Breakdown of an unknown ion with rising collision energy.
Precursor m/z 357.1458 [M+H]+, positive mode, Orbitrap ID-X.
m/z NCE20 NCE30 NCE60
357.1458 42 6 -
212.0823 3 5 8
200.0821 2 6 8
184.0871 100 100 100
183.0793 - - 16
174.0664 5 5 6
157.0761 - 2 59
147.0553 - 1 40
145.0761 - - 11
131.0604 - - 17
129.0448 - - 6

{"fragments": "184.0871 C11H10N3+, 157.0761 C10H9N2+, 131.0604 C8H7N2+", "formula": "C20H16N6O", "smiles": "N1(c2cnc3ccccc3n2)CC(n2nc(-c3ccncc3)ccc2=O)C1"}
